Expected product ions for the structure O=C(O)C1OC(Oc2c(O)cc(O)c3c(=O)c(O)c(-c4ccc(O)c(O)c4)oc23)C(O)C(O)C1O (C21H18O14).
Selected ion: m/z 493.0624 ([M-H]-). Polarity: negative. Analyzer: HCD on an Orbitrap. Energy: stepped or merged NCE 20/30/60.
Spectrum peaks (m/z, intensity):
**+++ (above 30% of base peak)** 317.0300 [C15H9O8-]
**++ (5-30%)** 166.9977 / 139.0028 [C6H3O4-] / 194.9924 / 493.0621 [C21H17O14-] / 271.0237 [C14H7O6-]
**+ (below 5%)** 299.0188 [C15H7O7-] / 165.9898 / 245.0445 / 199.0391 / 111.0081 [C5H3O3-] / 113.0239 [C5H5O3-] / 227.0340 / 149.0235 [C8H5O3-] / 121.0288 / 243.0286
